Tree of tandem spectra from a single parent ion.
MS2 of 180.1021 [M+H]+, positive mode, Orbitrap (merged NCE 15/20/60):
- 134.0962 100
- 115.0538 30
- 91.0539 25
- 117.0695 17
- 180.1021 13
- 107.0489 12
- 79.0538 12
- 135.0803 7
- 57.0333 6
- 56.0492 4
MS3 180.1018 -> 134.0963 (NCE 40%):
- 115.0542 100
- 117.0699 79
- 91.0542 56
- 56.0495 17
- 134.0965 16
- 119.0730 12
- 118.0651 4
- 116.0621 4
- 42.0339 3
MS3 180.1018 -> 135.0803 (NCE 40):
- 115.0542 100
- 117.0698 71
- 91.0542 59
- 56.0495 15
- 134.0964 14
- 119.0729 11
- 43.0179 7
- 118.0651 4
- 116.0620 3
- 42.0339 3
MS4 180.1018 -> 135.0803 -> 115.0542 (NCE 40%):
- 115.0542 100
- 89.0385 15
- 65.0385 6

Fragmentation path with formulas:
C10H14NO2+ -(CH2O2)-> C9H12N+
C10H14NO2+ -(CH3NO)-> C9H11O+ -(H4O)-> C9H7+
Q: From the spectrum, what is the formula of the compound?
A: C10H13NO2
Q: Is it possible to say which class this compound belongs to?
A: Phenylpropanoic acids
Q: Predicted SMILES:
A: CC(c1ccccc1)C(N)C(=O)O
